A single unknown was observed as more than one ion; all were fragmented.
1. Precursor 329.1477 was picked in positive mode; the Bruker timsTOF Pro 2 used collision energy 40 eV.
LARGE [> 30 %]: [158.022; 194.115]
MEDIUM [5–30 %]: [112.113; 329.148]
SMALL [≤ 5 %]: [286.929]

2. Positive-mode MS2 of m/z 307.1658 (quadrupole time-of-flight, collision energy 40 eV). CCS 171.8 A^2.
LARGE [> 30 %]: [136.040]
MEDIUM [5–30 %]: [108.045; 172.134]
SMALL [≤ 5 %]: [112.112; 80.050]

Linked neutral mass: 306.1585 from 329.1477 as [M+Na]+, 306.1585 from 307.1658 as [M+H]+
1. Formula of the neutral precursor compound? C16H22N2O4
2. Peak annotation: from the [M+Na]+ precursor, 194.115 C9H17NNaO2+, 158.022 C7H5NNaO2+, 112.113 C7H14N+
3. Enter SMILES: Cc1ccc(C(=O)OCC(=O)N2CCCCCCC2)c(=O)[nH]1
